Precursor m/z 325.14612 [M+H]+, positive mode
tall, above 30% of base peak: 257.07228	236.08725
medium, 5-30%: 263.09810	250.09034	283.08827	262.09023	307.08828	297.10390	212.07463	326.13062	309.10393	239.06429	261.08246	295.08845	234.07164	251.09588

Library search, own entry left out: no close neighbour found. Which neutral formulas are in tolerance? C18H17FN4O (+0.6 ppm), C12H22ClF5N2 (-1.0 ppm), C10H18F6N4O (+1.1 ppm), C20H21ClN2 (-1.5 ppm), C13H17F5N4 (+4.6 ppm); 20 CHNOPSFCl formulas within 5 ppm. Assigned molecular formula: C18H17FN4O. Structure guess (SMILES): NC(=O)c1cccc2[nH]c(-c3ccc(C4CCCN4)cc3F)nc12. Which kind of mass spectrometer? Orbitrap ID-X. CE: 60% (normalized).
